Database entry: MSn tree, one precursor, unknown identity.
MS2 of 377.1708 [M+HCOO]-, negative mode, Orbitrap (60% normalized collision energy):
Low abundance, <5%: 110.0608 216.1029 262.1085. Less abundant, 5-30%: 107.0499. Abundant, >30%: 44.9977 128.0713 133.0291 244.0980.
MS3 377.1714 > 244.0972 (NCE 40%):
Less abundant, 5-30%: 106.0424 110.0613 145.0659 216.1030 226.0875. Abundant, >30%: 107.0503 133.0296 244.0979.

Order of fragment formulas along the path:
C19H25N2O6- -(C5H11NO3)-> C14H14NO3-
FORMULA: C18H24N2O4
SMILES: O=C(Cc1cccc(O)c1)N1CCC(C(=O)N2CCOCC2)CC1
